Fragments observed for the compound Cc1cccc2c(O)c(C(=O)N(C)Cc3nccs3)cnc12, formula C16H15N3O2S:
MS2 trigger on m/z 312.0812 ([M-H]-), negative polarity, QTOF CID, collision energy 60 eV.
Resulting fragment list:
83.9920:12 129.0582:100 156.0459:2 157.0522:42 158.0609:61 183.0590:3 196.0636:4 221.0598:45 279.0482:3
